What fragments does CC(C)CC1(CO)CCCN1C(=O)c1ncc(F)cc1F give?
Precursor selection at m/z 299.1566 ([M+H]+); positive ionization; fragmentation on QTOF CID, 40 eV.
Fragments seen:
(65.039, 21) C5H5+; (67.054, 89) C5H7+; (79.054, 78) C6H7+; (81.070, 299) C6H9+; (95.086, 66) C7H11+; (96.081, 222) C6H10N+; (105.070, 37) C8H9+; (112.112, 21) C7H14N+; (114.016, 661) C5H2F2N+; (123.117, 62) C9H15+; (138.129, 21) C9H16N+; (140.144, 87) C9H18N+; (142.011, 1000) C6H2F2NO+; (159.038, 21) C6H5F2N2O+; (171.038, 74) C7H5F2N2O+
